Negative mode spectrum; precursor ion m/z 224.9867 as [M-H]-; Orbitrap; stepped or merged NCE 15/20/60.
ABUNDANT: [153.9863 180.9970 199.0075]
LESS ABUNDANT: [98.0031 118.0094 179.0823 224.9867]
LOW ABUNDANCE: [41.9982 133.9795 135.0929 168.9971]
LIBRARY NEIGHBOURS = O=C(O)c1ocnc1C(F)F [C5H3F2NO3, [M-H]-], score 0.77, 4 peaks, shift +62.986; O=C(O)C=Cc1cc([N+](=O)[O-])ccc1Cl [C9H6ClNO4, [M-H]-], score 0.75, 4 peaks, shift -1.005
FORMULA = C9H4ClFN2O2
PRECURSOR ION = C9H3ClFN2O2-
FRAGMENTS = 180.9970 C8H3ClFN2-
GROUPS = carboxylic acid, benzene ring, pyrimidine, aryl fluoride, aryl chloride
SMILES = O=C(O)c1ncc2cc(Cl)c(F)cc2n1
